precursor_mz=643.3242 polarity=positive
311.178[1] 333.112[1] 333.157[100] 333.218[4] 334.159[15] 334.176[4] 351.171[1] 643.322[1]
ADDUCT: [2M+Na]+
NEUTRAL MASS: 310.1681
FORMULA: C19H22N2O2
FRAGMENTS: 333.157 C19H22N2NaO2+
INSTRUMENT: Bruker timsTOF Pro 2
COLLISION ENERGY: stepped 20/40/60 eV
CCS: 255.9
